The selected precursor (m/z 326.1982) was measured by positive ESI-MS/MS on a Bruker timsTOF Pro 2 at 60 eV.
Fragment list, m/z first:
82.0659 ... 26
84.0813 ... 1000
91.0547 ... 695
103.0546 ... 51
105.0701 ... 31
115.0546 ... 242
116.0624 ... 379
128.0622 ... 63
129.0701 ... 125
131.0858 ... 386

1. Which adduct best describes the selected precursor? [M+H]+
2. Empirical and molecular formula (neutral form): C18H23N5O
3. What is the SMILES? O=C(NCc1ccc(C2CC2)cc1)N1CCCC(n2cncn2)C1
4. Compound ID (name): N-[(4-cyclopropylphenyl)methyl]-3-(1H-1,2,4-triazol-1-yl)piperidine-1-carboxamide
